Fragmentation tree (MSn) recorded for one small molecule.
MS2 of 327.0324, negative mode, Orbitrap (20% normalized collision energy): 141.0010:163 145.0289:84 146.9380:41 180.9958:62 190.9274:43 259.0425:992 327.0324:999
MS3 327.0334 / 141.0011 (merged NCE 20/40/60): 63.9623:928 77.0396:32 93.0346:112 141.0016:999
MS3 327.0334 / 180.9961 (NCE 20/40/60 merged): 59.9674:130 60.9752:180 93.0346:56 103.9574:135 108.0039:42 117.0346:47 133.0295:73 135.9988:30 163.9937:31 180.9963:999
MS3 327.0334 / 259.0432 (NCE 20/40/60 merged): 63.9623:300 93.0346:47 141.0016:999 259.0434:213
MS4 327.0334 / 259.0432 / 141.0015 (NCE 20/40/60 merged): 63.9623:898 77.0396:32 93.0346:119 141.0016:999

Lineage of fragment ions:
C17H11O5S-, minus C11H6O3 gives C6H5O2S-
C17H11O5S-, minus C9H6O2 gives C8H5O3S-
- Precursor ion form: [M-H]-
- From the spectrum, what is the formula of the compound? C17H12O5S
- Connectivity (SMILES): O=C(CS(=O)(=O)c1ccccc1)c1cc2ccccc2oc1=O
- Identify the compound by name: 3-[2-(benzenesulfonyl)acetyl]chromen-2-one
